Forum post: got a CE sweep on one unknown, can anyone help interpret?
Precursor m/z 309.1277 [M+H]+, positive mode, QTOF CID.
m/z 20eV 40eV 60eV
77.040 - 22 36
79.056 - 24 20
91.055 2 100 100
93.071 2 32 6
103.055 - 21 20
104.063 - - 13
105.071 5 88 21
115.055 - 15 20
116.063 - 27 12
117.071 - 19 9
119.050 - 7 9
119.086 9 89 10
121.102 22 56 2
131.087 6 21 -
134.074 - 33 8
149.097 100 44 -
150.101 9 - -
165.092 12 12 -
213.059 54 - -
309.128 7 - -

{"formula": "C15H20N2O3S", "smiles": "COc1c(C)cc(S(=O)(=O)n2nc(C)cc2C)c(C)c1C"}
